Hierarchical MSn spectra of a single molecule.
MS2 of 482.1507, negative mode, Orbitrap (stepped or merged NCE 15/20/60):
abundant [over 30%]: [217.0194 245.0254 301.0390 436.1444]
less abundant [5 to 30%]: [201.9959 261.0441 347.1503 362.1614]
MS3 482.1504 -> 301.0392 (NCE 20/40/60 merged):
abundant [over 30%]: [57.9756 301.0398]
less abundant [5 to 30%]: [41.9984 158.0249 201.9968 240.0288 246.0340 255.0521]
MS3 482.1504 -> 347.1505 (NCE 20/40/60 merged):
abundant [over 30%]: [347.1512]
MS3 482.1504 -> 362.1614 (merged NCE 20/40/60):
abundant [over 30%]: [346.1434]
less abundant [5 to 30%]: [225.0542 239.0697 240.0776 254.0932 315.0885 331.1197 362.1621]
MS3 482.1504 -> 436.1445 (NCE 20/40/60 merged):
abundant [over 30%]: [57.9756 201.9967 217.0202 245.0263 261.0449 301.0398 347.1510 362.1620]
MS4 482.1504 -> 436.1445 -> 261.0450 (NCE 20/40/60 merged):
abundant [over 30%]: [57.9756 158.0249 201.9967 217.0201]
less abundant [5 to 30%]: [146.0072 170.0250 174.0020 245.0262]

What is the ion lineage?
C23H24N5O5S- -(C10H15NO2)-> C13H9N4O3S-
C23H24N5O5S- -(CH2O2)-> C22H22N5O3S- -(C11H13NO)-> C11H9N4O2S-
- Precursor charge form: [M+HCOO]-
- Empirical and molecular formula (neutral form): C22H23N5O3S
- Proposed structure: COc1cccc2cc(-c3nnc(SCC(=O)Nc4ccccc4C(C)C)n3N)oc12
- Identify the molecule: 2-{[4-amino-5-(7-methoxy-1-benzofuran-2-yl)-4H-1,2,4-triazol-3-yl]sulfanyl}-N-[2-(propan-2-yl)phenyl]acetamide
